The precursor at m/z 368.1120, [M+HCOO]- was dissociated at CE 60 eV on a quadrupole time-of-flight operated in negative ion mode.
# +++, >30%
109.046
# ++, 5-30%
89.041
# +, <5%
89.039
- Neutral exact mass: 323.1133
- Possible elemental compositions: C8H19F2N3O8 (-0.7 ppm), C17H16F3NO2 (+1.5 ppm), C14H17F4NO3 (-2.0 ppm), C14H18ClN5O2 (-3.4 ppm); 56 CHNOPSFCl formulas within 10 ppm
- What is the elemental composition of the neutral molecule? C17H16F3NO2
- State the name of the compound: N-{1-[3-(difluoromethoxy)phenyl]ethyl}-2-(3-fluorophenyl)acetamide
- Which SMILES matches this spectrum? CC(NC(=O)Cc1cccc(F)c1)c1cccc(OC(F)F)c1
